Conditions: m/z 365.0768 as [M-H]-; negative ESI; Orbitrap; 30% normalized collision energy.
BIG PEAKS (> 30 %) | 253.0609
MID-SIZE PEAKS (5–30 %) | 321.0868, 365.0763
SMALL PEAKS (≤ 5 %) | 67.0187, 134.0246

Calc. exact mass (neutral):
366.0852
Identify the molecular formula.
C19H14N2O6
What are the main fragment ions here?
321.0868 C18H13N2O4-; 253.0609 C14H9N2O3-; 134.0246 C7H4NO2-
Ontology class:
Benzenoids > Benzene and substituted derivatives > Anilides
Any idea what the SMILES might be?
o1cccc1C(=O)Nc1cccc(C(=O)Nc2ccc(O)c(C(=O)O)c2)c1
